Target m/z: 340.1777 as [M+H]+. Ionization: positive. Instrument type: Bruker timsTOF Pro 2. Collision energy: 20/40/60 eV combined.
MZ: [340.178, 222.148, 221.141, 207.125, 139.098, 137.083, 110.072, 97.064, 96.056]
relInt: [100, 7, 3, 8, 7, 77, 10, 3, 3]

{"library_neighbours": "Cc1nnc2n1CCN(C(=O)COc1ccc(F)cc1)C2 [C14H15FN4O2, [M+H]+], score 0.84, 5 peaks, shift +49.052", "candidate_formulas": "C18H21N5O2 (+2.6 ppm), C13H19F2N9 (-8.0 ppm), C11H26N5O5P (+9.6 ppm); 33 CHNOPSFCl formulas within 10 ppm", "formula": "C18H21N5O2", "fragments": "221.141 C11H17N4O+, 207.125 C10H15N4O+, 139.098 C6H11N4+, 137.083 C6H9N4+, 110.072 C5H8N3+, 97.064 C6H9O+", "smiles": "Cc1nnc2n1CCN(C(=O)C(Oc1ccccc1C#N)C(C)C)C2"}
